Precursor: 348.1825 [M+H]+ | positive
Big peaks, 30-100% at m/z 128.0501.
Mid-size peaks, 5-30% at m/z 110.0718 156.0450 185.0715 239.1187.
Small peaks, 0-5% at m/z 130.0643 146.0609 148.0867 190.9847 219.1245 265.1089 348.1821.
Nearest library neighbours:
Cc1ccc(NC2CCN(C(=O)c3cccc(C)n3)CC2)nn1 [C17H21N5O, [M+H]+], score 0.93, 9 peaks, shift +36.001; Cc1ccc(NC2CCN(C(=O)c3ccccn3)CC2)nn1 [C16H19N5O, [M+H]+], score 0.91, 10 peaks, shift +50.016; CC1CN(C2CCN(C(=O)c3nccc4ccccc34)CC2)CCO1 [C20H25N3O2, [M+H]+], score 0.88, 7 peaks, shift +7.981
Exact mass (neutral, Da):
347.1746
Write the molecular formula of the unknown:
C20H21N5O
Top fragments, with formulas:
239.1187 C15H15N2O+; 156.0450 C10H6NO+; 128.0501 C9H6N+
Which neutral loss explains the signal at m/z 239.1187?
C5H7N3
Groups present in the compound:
amide; benzene ring; pyridine; piperidine
Proposed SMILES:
Cc1ccc(NC2CCN(C(=O)c3nccc4ccccc34)CC2)nn1
Compound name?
N-[1-(isoquinoline-1-carbonyl)piperidin-4-yl]-6-methylpyridazin-3-amine
Instrument:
Bruker timsTOF Pro 2
CE:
40 eV
CCS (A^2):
181.2
